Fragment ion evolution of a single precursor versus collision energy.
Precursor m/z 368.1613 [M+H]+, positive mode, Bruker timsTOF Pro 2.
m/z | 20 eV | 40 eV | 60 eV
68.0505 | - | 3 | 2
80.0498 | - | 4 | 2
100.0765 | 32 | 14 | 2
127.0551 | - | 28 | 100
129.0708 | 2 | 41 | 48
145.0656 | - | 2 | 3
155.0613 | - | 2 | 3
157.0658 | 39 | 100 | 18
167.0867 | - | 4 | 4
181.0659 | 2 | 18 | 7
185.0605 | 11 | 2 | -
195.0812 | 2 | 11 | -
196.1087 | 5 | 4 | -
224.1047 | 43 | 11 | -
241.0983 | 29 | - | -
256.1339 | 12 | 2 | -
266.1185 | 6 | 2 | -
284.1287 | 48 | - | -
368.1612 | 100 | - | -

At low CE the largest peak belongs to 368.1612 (C20H22N3O4+); by high CE, 127.0551 (C10H7+) is largest.
fragments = 284.1287 C17H18NO3+; 256.1339 C16H18NO2+; 224.1047 C10H14N3O3+; 185.0605 C12H9O2+; 157.0658 C11H9O+; 129.0708 C10H9+; 127.0551 C10H7+; 100.0765 C5H10NO+
formula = C20H21N3O4
smiles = COC1CC(c2nnc(C)o2)N(C(=O)COc2ccc3ccccc3c2)C1
